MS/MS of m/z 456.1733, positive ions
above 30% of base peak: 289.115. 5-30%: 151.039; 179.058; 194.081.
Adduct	[M]+
Formula	C28H27NO3P+
Precursor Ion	C28H27NO3P+
Smiles	COc1cc(C(=O)NCC[P+](c2ccccc2)(c2ccccc2)c2ccccc2)ccc1O
Instrument	Orbitrap ID-X
Collision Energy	NCE 60%
